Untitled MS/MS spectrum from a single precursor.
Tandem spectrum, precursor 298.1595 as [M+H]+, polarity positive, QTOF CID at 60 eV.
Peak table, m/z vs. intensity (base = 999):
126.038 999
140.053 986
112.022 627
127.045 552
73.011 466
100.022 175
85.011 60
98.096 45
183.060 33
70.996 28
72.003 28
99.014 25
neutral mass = 297.1511
precursor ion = C14H24N3O2S+
fragments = 183.060 C8H11N2OS+; 140.053 C7H10NS+; 127.045 C6H9NS+; 126.038 C6H8NS+; 112.022 C5H6NS+; 100.022 C4H6NS+; 98.096 C6H12N+
formula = C14H23N3O2S
rdbe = 5
groups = urea; morpholine; thiazole
smiles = Cc1cnc(C(C)CNC(=O)N2CC(C)OC(C)C2)s1
